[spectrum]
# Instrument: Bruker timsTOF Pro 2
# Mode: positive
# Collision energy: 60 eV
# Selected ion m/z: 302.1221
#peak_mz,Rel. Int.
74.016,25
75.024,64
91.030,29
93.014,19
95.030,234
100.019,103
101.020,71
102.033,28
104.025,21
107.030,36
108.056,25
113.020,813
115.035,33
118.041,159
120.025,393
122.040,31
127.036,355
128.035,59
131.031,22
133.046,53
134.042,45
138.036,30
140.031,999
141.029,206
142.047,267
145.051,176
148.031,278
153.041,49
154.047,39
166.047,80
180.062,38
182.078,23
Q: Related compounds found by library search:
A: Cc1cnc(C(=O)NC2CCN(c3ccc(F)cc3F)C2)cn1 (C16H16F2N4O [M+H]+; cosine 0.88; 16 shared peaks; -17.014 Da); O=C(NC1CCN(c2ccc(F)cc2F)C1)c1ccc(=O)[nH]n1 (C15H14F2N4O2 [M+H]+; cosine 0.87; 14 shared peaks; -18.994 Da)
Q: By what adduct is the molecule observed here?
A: [M+H]+
Q: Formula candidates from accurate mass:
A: C11H25Cl2N3S (+0.7 ppm), C10H19N7S2 (+1.6 ppm), C15H13F2N5 (+3.1 ppm), C9H23N3O4S2 (+6.1 ppm), C12H17F2N5S (-8.1 ppm); 34 CHNOPSFCl formulas within 10 ppm
Q: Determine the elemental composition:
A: C15H13F2N5
Q: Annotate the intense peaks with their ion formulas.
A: 140.031 C7H4F2N+, 120.025 C7H3FN+, 113.020 C6H3F2+
Q: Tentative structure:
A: N#Cc1nccnc1NC1CCN(c2ccc(F)cc2F)C1
